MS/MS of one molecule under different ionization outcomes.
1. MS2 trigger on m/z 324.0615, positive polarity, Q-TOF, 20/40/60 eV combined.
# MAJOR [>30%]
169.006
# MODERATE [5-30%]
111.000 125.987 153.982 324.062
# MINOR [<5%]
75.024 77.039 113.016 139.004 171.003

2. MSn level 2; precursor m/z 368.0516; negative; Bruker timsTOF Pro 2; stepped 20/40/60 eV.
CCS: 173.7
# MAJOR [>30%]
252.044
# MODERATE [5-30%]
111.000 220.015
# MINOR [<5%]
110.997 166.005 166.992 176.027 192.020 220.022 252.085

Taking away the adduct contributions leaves 323.0542 from 324.0615 as [M+H]+, 323.0534 from 368.0516 as [M+HCOO]-.
Which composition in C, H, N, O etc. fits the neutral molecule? C13H13ClF3NO3. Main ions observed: from the [M+HCOO]- precursor, 252.044 C12H11ClNO3-; 220.015 C9H6ClF3N-; 166.005 C8H5ClNO-; 111.000 C6H4Cl-. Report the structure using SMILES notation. COc1ccc(Cl)cc1C(=O)N1CCC(O)(C(F)(F)F)C1.
